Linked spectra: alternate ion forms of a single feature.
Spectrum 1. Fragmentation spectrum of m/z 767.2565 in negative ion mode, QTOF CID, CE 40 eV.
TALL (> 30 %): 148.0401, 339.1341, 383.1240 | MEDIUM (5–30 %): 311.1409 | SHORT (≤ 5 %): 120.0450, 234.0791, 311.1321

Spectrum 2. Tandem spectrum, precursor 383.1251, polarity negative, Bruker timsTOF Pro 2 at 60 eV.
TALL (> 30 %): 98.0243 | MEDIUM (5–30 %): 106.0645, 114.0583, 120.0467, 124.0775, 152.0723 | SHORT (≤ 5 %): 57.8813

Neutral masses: 384.1319 from 767.2565 as [2M-H]-; 384.1324 from 383.1251 as [M-H]-.
Composition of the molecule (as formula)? C20H20N2O6. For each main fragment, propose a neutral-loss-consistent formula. from the [M-H]- precursor, 152.0723 C8H10NO2-; 124.0775 C7H10NO-; 120.0467 C7H6NO-; 114.0583 C5H8NO2-; 98.0243 C4H4NO2-. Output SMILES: COc1ccc(CNC(=O)CCN2C(=O)COc3ccccc32)cc1C(=O)O. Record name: 2-methoxy-5-{[3-(3-oxo-3,4-dihydro-2H-1,4-benzoxazin-4-yl)propanamido]methyl}benzoic acid.
